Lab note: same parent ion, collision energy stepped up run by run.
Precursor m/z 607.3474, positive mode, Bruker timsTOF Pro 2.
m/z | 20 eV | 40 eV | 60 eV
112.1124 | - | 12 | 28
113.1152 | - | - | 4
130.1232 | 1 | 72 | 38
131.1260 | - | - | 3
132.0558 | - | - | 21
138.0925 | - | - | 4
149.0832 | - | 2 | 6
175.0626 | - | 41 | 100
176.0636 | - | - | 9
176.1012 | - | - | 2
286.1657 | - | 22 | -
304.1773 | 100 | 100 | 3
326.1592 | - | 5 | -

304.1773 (C15H22N5O2+) dominates at low energy and 175.0626 (C8H7N4O+) at high energy.
Q: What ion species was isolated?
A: [2M+H]+
Q: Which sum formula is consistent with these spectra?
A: C15H21N5O2
Q: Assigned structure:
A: CC(C)(O)C1CCCN1C(=O)NCc1nnc2ccccn12
